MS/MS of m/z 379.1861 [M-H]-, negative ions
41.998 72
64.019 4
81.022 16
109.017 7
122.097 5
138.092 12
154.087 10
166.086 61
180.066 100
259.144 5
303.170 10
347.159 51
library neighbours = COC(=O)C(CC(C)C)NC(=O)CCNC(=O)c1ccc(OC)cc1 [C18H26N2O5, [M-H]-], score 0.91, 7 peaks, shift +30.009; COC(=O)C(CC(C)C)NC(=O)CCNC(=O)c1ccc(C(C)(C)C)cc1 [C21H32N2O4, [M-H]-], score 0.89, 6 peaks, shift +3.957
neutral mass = 380.1947
formula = C19H28N2O6
diagnostic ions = 41.998 = cyanate
name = methyl N-)(3,4-dimethoxyphenyl)carbonyl(-beta-alanylleucinate
smiles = COC(=O)C(CC(C)C)NC(=O)CCNC(=O)c1ccc(OC)c(OC)c1
instrument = Orbitrap ID-X, MSn scans merged into one pseudo-MS2
collision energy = NCE 15/20/40/60 merged
